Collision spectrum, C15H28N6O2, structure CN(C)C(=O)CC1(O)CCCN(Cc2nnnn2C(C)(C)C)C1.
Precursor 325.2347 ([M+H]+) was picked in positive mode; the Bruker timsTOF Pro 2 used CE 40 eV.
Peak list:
strong (>30%): 181.134 [C10H17N2O+] 199.145 [C10H19N2O2+] 136.077 [C8H10NO+] 112.077 [C6H10NO+]
medium (5-30%): 96.082 [C6H10N+] 169.134 [C9H17N2O+] 154.088 [C8H12NO2+] 152.108 [C9H14NO+] 108.082 [C7H10N+] 153.104 [C8H13N2O+] 138.092 [C8H12NO+]
weak (<5%): 140.108 [C8H14NO+] 110.097 [C7H12N+] 111.045 [C6H7O2+] 156.103 [C8H14NO2+] 72.046 [C3H6NO+] 94.066 [C6H8N+]
CCS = 179.1
